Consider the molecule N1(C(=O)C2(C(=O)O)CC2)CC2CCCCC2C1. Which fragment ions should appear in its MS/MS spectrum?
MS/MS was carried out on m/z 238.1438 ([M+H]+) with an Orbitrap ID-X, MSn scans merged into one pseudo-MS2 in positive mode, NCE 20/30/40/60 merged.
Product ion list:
Mid-size peaks [5-30%]: m/z 67.054,69.033,109.101,124.112,152.107
Big peaks [above 30% of base peak]: m/z 97.028,220.133,238.143
